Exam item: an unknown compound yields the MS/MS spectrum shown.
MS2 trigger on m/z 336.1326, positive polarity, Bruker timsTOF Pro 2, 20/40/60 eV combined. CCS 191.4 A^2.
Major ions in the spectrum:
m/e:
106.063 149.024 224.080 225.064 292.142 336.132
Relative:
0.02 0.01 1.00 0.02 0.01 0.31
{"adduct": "[M+Na]+", "formula": "C17H19N3O3", "smiles": "Cc1ccccc1-n1cc(C(=O)NC(C)(C(=O)O)C2CC2)cn1"}
